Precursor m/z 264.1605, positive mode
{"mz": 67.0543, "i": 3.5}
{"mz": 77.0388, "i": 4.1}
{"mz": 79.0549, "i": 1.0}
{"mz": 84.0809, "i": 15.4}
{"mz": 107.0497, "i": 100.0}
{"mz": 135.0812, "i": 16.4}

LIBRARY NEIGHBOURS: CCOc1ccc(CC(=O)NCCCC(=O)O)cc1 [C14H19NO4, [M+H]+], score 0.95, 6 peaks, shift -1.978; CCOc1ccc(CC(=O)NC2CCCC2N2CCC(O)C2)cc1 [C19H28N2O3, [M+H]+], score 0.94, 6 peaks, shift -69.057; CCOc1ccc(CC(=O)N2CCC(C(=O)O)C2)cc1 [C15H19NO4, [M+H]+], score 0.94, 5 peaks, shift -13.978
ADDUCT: [M+H]+
CANDIDATE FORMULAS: C12H22FNO4 (-0.2 ppm), C15H21NO3 (+4.1 ppm), C13H18FN5 (-5.3 ppm), C9H22N5O2P (+8.0 ppm), C10H19F2N5O (-9.7 ppm); 10 CHNOPSFCl formulas within 10 ppm
FORMULA: C15H21NO3
PRECURSOR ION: C15H22NO3+
FRAGMENTS: 135.0812 C9H11O+; 107.0497 C7H7O+; 84.0809 C5H10N+; 77.0388 C6H5+; 67.0543 C5H7+
DIAGNOSTIC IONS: 107.0497 = hydroxybenzyl, 77.0388 = phenyl
SMILES: CCOc1ccc(CC(=O)NCC2(O)CCC2)cc1
INSTRUMENT: Bruker timsTOF Pro 2
COLLISION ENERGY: 40 eV
CCS: 167.0
